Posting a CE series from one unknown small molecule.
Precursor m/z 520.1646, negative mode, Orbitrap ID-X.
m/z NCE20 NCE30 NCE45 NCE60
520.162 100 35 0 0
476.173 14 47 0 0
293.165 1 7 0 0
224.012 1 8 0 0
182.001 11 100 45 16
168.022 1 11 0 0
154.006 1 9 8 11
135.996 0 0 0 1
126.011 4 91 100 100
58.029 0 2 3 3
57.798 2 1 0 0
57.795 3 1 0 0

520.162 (C28H27ClN3O5-) dominates at low energy and 126.011 (C6H5ClN-) at high energy.
ADDUCT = [M-H]-
FRAGMENTS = 476.173 C27H27ClN3O3-; 182.001 C8H5ClNO2-; 168.022 C8H7ClNO-; 154.006 C7H5ClNO-; 126.011 C6H5ClN-
FORMULA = C28H28ClN3O5
SMILES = O=C(COCC(=O)N1CCN(C(c2ccccc2)c2ccccc2)CC1)Nc1ccc(Cl)cc1C(=O)O
